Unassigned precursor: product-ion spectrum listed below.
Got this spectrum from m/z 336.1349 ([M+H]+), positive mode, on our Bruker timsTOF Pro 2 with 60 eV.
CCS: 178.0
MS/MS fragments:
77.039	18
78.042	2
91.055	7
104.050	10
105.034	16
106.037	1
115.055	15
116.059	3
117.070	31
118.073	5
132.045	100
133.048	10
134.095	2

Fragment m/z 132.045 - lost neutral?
C11H12N2O2
State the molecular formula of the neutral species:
C19H17N3O3
Annotated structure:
CC1c2ccccc2CN1C(=O)Cn1c(=O)[nH]c(=O)c2ccccc21
